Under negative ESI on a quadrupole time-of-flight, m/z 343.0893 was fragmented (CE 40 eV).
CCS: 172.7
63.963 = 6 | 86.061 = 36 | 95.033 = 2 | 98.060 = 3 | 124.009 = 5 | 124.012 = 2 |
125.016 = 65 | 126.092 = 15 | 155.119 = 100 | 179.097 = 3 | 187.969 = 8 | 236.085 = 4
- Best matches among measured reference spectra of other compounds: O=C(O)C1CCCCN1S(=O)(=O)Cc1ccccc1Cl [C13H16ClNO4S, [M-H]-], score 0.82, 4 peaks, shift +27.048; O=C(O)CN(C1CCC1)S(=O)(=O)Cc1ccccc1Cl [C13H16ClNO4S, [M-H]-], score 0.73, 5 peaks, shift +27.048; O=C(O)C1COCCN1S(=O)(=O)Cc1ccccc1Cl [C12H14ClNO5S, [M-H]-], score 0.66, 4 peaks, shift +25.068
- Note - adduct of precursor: [M-H]-
- Determine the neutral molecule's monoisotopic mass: 344.0961
- Top-ranked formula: C15H21ClN2O3S
- Major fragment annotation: 155.119 C8H15N2O-; 125.016 C7H6Cl-; 86.061 C4H8NO-
- Precursor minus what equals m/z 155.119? C7H5ClO2S
- What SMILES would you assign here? CCNC(=O)C1CCCN(S(=O)(=O)Cc2ccccc2Cl)C1
